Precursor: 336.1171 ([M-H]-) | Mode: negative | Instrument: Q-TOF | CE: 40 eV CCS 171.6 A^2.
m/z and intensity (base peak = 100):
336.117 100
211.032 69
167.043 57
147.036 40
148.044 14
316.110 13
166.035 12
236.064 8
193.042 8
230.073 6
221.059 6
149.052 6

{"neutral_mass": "337.1238", "precursor_ion": "C16H16F2N3O3-", "formula": "C16H17F2N3O3", "rdbe": "9", "groups": "amide; benzene ring; morpholine; imidazole", "smiles": "c1ccc2[nH]c(C(F)F)nc2c1C(=O)N1CCOC2(CCOC2)C1"}
